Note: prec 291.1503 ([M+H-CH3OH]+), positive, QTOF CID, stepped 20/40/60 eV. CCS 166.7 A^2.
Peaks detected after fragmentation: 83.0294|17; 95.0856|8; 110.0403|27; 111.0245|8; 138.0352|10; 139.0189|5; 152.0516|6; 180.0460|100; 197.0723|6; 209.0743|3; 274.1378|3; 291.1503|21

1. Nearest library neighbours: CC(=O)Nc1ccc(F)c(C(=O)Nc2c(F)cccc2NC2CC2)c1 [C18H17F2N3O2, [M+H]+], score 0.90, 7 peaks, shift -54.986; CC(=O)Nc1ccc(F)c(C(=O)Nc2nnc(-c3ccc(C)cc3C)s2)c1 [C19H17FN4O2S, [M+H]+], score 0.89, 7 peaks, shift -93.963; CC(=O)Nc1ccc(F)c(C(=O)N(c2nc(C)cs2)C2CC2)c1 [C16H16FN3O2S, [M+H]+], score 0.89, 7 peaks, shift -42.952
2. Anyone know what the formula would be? C17H23FN2O3
3. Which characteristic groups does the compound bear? amide, methoxy, benzene ring, aryl fluoride
4. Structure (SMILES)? N(C(=O)c1cc(NC(C)=O)ccc1F)C1CC(C)(OC)C1(C)C
5. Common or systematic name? 5-acetamido-2-fluoro-N-(3-methoxy-2,2,3-trimethylcyclobutyl)benzamide
